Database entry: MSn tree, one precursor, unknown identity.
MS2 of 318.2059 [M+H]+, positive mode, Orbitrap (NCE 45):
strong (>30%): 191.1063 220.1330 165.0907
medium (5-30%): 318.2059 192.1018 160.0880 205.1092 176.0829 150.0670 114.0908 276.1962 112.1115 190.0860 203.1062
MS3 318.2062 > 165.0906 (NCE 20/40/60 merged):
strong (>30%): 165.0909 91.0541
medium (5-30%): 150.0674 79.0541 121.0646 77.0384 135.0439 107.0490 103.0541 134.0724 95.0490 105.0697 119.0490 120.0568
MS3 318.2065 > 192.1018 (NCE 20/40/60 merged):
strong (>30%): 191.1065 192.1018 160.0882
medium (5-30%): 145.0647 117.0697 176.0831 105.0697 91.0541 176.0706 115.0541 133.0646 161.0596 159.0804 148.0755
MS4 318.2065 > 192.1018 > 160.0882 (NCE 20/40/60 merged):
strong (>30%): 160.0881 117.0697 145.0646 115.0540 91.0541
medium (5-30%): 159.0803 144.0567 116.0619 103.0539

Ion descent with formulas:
C19H28NO3+ -(C9H15NO)-> C10H13O2+
C19H28NO3+ -(C8H14O)-> C11H14NO2+ -(H2NO)-> C11H12O+
1. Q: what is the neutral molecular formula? C19H27NO3
2. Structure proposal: CCCCC1CN2CCc3cc(OC)c(OC)cc3C2CC1=O
